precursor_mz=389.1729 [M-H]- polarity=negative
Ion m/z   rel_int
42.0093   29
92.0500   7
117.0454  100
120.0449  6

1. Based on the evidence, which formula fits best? C21H22N6O2
2. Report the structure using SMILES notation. O=C(NCc1nnnn1-c1ccccc1)C1CCCCN1C(=O)c1ccccc1
3. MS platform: Orbitrap ID-X
4. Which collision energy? 60% (normalized)
